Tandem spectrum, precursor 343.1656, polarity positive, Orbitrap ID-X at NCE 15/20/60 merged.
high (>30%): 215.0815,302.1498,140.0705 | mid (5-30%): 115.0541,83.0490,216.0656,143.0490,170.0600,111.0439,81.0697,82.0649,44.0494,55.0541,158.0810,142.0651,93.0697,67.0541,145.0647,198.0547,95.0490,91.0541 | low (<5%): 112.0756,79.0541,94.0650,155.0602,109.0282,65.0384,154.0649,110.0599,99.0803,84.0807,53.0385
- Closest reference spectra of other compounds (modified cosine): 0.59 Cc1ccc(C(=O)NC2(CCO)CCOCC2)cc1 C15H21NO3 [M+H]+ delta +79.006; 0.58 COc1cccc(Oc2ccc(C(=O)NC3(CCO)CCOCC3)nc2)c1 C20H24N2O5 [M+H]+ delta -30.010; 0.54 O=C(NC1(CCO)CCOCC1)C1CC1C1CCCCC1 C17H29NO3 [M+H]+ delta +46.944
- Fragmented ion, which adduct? [M+H]+
- Which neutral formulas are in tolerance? C10H24FN6O4P (+0.7 ppm), C19H22N2O4 (+1.1 ppm), C16H29ClF2OS (-3.6 ppm), C17H27O5P (-3.8 ppm), C9H23FN8O3S (-4.3 ppm); 27 CHNOPSFCl formulas within 5 ppm
- MolecularFormula: C19H22N2O4
- Precursor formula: C19H23N2O4+
- Give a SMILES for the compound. O=C(NC1(CCO)CCOCC1)c1noc2c1CCc1ccccc1-2
